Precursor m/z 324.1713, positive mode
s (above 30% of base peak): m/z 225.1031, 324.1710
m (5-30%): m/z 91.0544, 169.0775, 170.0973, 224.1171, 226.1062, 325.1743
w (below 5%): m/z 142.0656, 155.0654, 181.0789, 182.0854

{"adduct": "[M+H]+", "neutral_mass": "323.1634", "formula": "C19H21N3O2", "fragments": "225.1031 C14H13N2O+; 224.1171 C14H14N3+; 169.0775 C11H9N2+", "smiles": "Cc1ccccc1-n1nc(C(=O)N2C3COCC2C3)c2c1CCC2", "instrument": "Bruker timsTOF Pro 2", "collision_energy": "20/40/60 eV combined", "ccs": "177.7"}
